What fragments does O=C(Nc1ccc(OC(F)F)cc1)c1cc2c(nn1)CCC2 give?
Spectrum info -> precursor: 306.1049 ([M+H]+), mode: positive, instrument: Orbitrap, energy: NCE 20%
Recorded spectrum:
306.1049;1.00
288.0945;0.25
286.0989;0.03
238.0975;0.21
165.0659;0.16
119.0603;0.02
